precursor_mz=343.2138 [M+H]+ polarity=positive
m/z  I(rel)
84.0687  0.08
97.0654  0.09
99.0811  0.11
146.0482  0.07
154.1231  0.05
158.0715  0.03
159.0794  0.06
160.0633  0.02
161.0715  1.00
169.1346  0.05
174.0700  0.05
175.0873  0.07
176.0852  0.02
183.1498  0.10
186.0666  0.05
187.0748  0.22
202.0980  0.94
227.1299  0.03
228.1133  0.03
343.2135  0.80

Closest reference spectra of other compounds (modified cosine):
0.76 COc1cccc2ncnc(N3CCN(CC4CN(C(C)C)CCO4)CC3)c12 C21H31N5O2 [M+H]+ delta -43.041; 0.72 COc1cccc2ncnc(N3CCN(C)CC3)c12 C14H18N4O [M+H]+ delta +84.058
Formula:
C19H26N4O2
Annotate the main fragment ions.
202.0980 C11H12N3O+; 183.1498 C10H19N2O+; 161.0715 C9H9N2O+; 99.0811 C6H11O+; 97.0654 C6H9O+
Top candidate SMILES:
COc1cccc2ncnc(N3CCN(CC4CCOCC4)CC3)c12
MS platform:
Bruker timsTOF Pro 2
CE:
40 eV
Collision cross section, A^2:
189.6
